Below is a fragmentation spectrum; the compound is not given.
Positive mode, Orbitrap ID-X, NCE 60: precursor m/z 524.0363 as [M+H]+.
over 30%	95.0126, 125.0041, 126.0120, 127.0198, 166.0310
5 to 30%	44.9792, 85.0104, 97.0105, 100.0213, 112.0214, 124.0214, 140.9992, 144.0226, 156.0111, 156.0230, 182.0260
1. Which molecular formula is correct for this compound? C19H17N5O7S3
2. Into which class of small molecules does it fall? Organoheterocyclic compounds > Lactams > Beta lactams
3. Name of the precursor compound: Ceftiofur
4. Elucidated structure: CON=C(C(=O)NC1C(=O)N2C(C(=O)O)=C(CSC(=O)c3ccco3)CSC12)c1csc(N)n1
